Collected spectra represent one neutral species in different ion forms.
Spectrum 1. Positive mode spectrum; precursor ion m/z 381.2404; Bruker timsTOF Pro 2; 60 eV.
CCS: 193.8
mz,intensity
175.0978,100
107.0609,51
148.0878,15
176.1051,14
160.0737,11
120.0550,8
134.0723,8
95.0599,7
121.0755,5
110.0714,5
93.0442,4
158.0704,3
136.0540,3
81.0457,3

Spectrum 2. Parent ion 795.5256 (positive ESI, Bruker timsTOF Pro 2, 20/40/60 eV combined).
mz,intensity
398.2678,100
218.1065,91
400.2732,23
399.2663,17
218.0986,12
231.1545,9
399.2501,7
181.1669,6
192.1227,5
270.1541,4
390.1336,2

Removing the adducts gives 397.2597 from 381.2404 as [M+H-NH3]+, 397.2592 from 795.5256 as [2M+H]+.
Q: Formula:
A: C21H31N7O
Q: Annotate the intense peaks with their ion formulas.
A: from the [M+H-NH3]+ precursor, 176.1051 C11H14NO+, 175.0978 C9H11N4+, 120.0550 C6H6N3+, 110.0714 C5H8N3+, 95.0599 C5H7N2+
Q: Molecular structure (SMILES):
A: Cn1ccnc1C(NC(=O)NCC1(N)C2CC3CC(C2)CC1C3)c1nccn1C
